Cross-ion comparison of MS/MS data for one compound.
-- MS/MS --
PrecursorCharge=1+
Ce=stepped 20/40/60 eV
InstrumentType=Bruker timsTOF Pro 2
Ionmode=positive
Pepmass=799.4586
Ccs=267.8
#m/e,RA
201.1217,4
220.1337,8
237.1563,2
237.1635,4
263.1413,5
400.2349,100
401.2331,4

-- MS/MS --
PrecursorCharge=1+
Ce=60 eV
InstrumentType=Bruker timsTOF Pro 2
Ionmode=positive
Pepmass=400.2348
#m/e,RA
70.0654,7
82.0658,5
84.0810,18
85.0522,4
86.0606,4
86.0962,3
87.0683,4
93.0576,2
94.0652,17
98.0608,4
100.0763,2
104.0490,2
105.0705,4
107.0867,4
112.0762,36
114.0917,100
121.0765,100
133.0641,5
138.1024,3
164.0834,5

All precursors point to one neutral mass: 399.2257 from 799.4586 as [2M+H]+, 399.2275 from 400.2348 as [M+H]+.
1. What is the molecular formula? C21H29N5O3
2. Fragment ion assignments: from the [2M+H]+ precursor, 400.2349 C21H30N5O3+, 220.1337 C13H18NO2+
3. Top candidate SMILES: O=C(NCc1cccc(OCCN2CCOCC2)c1)NC1CCc2[nH]ncc2C1
